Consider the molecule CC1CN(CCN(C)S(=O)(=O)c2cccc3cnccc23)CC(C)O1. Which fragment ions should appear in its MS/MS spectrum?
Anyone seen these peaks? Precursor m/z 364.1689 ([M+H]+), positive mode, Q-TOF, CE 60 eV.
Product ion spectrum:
* 70.066/0.07 (C4H8N+)
* 75.023/0.02
* 77.039/0.03 (C6H5+)
* 84.081/0.13 (C5H10N+)
* 85.090/0.02 (C5H11N+)
* 96.081/0.03 (C6H10N+)
* 98.097/0.04 (C6H12N+)
* 100.076/0.02 (C5H10NO+)
* 101.039/0.15
* 110.097/0.06 (C7H12N+)
* 116.050/0.06
* 128.050/1.00 (C9H6N+)
* 128.107/0.26 (C7H14NO+)
* 142.123/0.08 (C8H16NO+)
* 143.119/0.02 (C7H15N2O+)
* 144.045/0.06
* 146.061/0.03
* 156.056/0.08
